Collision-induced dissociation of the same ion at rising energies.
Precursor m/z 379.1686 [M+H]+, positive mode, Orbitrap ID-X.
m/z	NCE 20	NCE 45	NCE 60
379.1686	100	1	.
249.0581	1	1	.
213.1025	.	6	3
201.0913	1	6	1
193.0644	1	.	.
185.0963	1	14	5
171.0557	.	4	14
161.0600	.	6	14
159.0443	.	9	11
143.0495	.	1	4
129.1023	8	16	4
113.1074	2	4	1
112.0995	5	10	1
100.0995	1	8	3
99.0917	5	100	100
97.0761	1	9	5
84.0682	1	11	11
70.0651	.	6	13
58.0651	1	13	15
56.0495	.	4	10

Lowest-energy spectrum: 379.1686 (C19H27N2O4S+) on top. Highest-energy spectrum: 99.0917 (C5H11N2+) on top.
formula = C19H26N2O4S
smiles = CCCOc1ccc2cc(S(=O)(=O)N3CCN(CCO)CC3)ccc2c1
